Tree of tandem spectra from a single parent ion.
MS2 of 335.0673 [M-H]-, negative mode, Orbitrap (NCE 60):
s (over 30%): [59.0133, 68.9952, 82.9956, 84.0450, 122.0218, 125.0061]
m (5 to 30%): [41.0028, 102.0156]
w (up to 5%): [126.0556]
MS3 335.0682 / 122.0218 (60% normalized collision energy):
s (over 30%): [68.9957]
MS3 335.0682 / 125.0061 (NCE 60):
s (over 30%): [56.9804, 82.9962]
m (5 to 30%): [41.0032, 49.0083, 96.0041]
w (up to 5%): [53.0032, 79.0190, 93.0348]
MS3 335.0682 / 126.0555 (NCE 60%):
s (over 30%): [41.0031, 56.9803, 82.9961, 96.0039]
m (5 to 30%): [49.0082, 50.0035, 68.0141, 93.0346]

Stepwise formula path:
C13H14F3N2O3S-, minus C9H11NO3S gives C4H3F3N-
C13H14F3N2O3S-, minus C7H6F3NOS gives C6H8NO2-
Formula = C13H15F3N2O3S
Smiles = O=C(CC(=O)N1CCOC(c2cccs2)C1)NCC(F)(F)F
